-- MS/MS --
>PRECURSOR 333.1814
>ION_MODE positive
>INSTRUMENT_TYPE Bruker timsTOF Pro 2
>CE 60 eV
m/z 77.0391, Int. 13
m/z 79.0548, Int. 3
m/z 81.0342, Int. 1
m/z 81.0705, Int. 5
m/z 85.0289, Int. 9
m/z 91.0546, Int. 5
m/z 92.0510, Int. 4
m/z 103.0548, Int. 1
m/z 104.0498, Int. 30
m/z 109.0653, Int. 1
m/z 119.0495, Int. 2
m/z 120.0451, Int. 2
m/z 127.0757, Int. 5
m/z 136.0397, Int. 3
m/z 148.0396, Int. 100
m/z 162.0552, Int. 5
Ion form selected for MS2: [M+H]+
Calc. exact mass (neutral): 332.1736
Best-fit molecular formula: C18H24N2O4
Substructure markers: 91.0546 = benzyl/tropylium, 77.0391 = phenyl
Groups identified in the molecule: amide, benzene ring
Proposed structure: CC(C)C(NC(=O)CCC1CCCO1)c1ccc2[nH]c(=O)oc2c1
What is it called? N-[2-methyl-1-(2-oxo-2,3-dihydro-1,3-benzoxazol-6-yl)propyl]-3-(oxolan-2-yl)propanamide
